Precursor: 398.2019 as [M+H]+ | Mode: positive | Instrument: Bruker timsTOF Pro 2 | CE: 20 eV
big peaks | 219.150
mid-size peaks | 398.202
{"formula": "C21H27N5OS", "smiles": "CCc1cc2c(NCc3ccc(N4CCCCC4CCO)nc3)ncnc2s1"}
